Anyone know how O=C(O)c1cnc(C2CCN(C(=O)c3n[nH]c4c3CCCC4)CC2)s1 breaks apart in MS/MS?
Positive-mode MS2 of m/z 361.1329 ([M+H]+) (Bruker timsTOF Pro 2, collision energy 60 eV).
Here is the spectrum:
# +++ [> 30 %]
149.071 [C8H9N2O+]
# ++ [5–30 %]
77.039; 94.066 [C6H8N+]; 121.040 [C6H5N2O+]
# + [≤ 5 %]
91.055; 121.076 [C7H9N2+]; 196.043 [C9H10NO2S+]
Collision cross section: 188.0
